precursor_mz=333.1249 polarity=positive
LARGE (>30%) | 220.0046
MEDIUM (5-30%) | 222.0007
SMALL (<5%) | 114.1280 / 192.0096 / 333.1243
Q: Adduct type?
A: [M+H]+
Q: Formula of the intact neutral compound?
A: C15H19F3N2OS
Q: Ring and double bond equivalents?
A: 6
Q: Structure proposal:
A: O=C(CSc1ccc(C(F)(F)F)cn1)NC1CCCCCC1
Q: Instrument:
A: Bruker timsTOF Pro 2
Q: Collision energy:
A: 20 eV
Q: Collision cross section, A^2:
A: 178.7
